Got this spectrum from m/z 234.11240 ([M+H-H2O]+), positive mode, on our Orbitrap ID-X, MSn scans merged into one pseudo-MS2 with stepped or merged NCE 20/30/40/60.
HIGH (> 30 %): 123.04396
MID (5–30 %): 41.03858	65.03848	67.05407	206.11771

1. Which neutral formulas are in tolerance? C13H17NO4 (-0.3 ppm), C11H19F2NOS (+0.6 ppm), C8H18ClN5O2 (+3.1 ppm), C7H18N5O3P (+3.8 ppm); 5 CHNOPSFCl formulas within 5 ppm
2. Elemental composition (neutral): C13H17NO4
3. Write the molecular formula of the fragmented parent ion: C13H16NO3+
4. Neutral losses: CO (carbon monoxide) to 206.11771
5. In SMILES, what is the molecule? Cc1cc(C)c(C(=O)N2CCCCC2C(=O)O)o1
